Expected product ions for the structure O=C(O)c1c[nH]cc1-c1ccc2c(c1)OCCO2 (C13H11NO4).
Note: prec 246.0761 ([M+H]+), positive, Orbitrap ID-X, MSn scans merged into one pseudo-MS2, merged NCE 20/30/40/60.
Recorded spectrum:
(228.0654 1000) [C13H10NO3+],
(200.0706 310) [C12H10NO2+],
(172.0393 236) [C10H6NO2+],
(144.0444 167) [C9H6NO+],
(128.0494 134) [C9H6N+],
(116.0495 123),
(202.0862 112) [C12H12NO2+],
(156.0443 104) [C10H6NO+]
